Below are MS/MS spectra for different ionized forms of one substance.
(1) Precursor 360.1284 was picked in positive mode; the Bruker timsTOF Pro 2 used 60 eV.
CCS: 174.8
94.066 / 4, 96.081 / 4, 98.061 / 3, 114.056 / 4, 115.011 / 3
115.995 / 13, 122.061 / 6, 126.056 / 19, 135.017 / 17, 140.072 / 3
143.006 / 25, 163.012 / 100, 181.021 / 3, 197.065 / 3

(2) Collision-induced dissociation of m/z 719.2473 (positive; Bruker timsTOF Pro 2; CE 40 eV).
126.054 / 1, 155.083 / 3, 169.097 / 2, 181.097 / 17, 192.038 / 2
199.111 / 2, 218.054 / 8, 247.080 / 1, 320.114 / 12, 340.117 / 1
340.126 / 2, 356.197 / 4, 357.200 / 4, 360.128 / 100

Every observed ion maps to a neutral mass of 359.1211 from 360.1284 as [M+H]+, 359.1200 from 719.2473 as [2M+H]+.
- What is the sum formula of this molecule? C14H16F3N5O3
- Assign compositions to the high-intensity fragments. from the [M+H]+ precursor, 163.012 C5H2F3N2O+, 143.006 C5HF2N2O+, 135.017 C4H2F3N2+, 122.061 C7H8NO+, 96.081 C6H10N+
- What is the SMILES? CNC(=O)C1CC(=O)N(C2CN(C(=O)c3nc[nH]c3C(F)(F)F)C2)C1
